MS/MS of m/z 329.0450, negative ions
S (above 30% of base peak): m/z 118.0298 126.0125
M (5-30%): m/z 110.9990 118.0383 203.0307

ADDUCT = [M-H]-
FORMULA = C15H11ClN4O3
PRECURSOR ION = C15H10ClN4O3-
SMILES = O=[N+]([O-])c1cccc(-c2noc(CNc3ccc(Cl)cc3)n2)c1
INSTRUMENT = Bruker timsTOF Pro 2
COLLISION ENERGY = 60 eV
CCS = 176.6
